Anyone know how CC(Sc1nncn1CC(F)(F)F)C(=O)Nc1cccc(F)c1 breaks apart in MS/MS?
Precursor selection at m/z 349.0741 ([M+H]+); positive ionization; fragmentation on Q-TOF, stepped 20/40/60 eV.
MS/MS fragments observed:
+++ above 30% of base peak: m/z 238.026 210.031 138.072
++ 5-30%: m/z 349.075 240.022 184.015 152.043 91.055
+ below 5%: m/z 166.067 164.051 136.056 118.066 112.056 111.048 110.041 95.030
